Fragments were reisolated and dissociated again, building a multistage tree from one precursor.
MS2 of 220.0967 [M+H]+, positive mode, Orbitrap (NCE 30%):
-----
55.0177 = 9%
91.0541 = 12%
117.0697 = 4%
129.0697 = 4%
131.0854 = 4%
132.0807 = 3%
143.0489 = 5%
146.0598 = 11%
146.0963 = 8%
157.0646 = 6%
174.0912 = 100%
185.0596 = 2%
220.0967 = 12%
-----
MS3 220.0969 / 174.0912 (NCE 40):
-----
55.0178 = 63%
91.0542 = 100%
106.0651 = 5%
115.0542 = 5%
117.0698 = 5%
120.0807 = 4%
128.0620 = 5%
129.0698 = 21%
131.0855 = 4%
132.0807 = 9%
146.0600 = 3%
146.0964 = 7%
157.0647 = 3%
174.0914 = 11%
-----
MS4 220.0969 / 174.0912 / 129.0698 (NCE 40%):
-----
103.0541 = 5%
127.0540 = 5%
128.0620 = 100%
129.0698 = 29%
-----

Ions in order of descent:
C12H14NO3+, minus CH2O2 gives C11H12NO+, minus CH3NO gives C10H9+
formula	C12H13NO3
smiles	O=C1CCC(C(=O)O)(c2ccccc2)CN1
name	6-oxo-3-phenylpiperidine-3-carboxylic acid
